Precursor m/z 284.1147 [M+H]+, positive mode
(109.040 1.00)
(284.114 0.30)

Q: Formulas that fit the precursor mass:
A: C14H13N5O2 (+1.8 ppm), C14H21NOS2 (+3.4 ppm), C12H18N3O3P (-4.1 ppm), C10H21NO6S (-5.4 ppm), C9H19FN3O4P (-8.1 ppm); 20 CHNOPSFCl formulas within 10 ppm
Q: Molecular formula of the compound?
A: C14H13N5O2
Q: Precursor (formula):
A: C14H14N5O2+
Q: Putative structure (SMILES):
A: Cn1cc(C(=O)Oc2cccc(-c3ncn(C)n3)c2)cn1
Q: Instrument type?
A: Bruker timsTOF Pro 2
Q: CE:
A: 20 eV
Q: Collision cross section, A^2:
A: 173.5
